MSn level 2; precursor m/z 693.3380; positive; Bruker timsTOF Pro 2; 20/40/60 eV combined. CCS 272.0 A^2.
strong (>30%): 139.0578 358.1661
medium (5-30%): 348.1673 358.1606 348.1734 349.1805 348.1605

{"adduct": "[2M+Na]+", "formula": "C19H21N5O", "groups": "urea, benzene ring, pyridine, pyrazole", "smiles": "Cc1cnccc1CCNC(=O)Nc1cnn(-c2ccccc2)c1C", "name": "3-(5-methyl-1-phenyl-1H-pyrazol-4-yl)-1-[2-(3-methylpyridin-4-yl)ethyl]urea"}
